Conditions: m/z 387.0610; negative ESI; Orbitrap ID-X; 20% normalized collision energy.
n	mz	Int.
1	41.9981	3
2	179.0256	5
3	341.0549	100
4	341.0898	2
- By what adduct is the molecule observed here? [M+HCOO]-
- Candidate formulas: C15H10F4N2O3 (+0.1 ppm), C12H15Cl2F3N4 (+0.6 ppm), C12H20ClO7P (-2.1 ppm), C13H20Cl2O6 (-2.6 ppm); 61 CHNOPSFCl formulas within 5 ppm
- Formula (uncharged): C15H10F4N2O3
- Product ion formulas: 341.0549 C15H9F4N2O3-, 41.9981 CNO-
- Deduced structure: NC(=O)c1cc(NC(=O)c2ccccc2OC(F)(F)F)ccc1F
